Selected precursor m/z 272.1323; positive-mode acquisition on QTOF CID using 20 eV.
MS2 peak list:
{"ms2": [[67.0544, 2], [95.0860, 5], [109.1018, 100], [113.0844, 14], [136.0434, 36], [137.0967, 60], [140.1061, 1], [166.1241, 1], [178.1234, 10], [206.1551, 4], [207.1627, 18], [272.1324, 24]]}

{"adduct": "[M+H]+", "formula": "C13H21NO3S", "smiles": "CN(C(=O)CC1CC2CCC1C2)C1CS(=O)(=O)C1"}
